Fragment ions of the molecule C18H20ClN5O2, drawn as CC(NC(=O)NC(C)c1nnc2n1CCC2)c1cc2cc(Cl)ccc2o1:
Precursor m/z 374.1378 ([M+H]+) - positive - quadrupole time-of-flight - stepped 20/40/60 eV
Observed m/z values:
- Abundant (30-100%): 179.0931 153.1140 136.0873 110.0716
- Less abundant (5-30%): 374.1377 196.1200 179.0260 144.0573 116.0622 115.0545 108.0559
Collision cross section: 184.4
